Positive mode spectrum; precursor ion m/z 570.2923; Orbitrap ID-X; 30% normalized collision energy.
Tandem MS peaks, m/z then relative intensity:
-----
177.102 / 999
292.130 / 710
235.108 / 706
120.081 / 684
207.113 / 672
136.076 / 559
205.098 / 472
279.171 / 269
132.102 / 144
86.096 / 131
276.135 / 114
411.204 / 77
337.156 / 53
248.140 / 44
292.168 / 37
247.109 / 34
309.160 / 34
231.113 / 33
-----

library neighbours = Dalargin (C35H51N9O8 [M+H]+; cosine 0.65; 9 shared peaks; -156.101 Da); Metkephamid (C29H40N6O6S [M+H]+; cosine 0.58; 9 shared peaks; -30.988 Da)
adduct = [M+H]+
formula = C29H39N5O7
fragments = 292.130 C14H18N3O4+, 235.108 C12H15N2O3+, 177.102 C10H13N2O+
class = Amino acids, peptides, and analogues
smiles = N(CC(=O)NC(Cc1ccccc1)C(=O)NC(CC(C)C)C(=O)O)C(=O)C(C)NC(=O)C(N)Cc1ccc(O)cc1
name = DADLE
